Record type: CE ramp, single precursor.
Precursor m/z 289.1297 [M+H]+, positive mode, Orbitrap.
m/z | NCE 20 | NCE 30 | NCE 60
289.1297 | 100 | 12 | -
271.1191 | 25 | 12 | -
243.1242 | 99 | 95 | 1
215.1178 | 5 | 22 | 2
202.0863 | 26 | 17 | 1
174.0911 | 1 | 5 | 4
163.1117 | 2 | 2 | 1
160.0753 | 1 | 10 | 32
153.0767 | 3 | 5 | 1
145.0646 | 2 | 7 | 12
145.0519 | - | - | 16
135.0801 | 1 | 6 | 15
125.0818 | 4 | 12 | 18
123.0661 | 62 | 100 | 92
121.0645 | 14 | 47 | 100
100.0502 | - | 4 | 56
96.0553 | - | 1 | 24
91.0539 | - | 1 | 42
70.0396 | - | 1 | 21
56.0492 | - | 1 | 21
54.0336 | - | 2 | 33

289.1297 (C14H17N4O3+) rules the low-energy spectrum, and 121.0645 (C8H9O+) rules the high-energy one.
Question: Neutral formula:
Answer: C14H16N4O3
Question: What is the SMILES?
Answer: COc1cccc(C(O)C(=O)N2CCn3cnnc3C2)c1
